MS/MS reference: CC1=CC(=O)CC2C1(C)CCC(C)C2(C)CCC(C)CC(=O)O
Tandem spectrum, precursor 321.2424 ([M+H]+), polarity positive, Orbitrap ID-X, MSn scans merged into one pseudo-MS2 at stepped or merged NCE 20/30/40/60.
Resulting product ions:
strong (>30%): 135.0804 [C9H11O+] 303.2323 [C20H31O2+] 321.2428 [C20H33O3+]
medium (5-30%): 55.0541 [C4H7+] 65.0386 [C5H5+] 67.0541 [C5H7+] 69.0697 [C5H9+] 81.0697 [C6H9+] 83.0489 [C5H7O+] 91.0542 [C7H7+] 93.0697 [C7H9+] 95.0853 [C7H11+] 105.0698 [C8H9+] 107.0854 [C8H11+] 109.1010 [C8H13+] 119.0854 [C9H11+] 121.1011 [C9H13+] 243.1746 [C17H23O+] 257.2265 [C19H29+] 285.2217 [C20H29O+]
